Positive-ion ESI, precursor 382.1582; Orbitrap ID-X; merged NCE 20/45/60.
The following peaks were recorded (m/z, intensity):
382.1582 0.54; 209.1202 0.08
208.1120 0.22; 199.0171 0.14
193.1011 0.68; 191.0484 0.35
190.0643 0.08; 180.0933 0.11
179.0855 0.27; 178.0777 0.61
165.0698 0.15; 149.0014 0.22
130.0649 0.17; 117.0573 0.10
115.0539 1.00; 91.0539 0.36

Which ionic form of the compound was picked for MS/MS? [M+H]+. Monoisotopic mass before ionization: 381.1511. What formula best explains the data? C21H23N3O2S. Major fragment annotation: 193.1011 C15H13+, 179.0855 C14H11+, 178.0777 C14H10+, 115.0539 C9H7+, 91.0539 C7H7+. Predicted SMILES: CC(C)n1cnc(S(=O)(=O)N2Cc3ccccc3C(c3ccccc3)C2)c1.
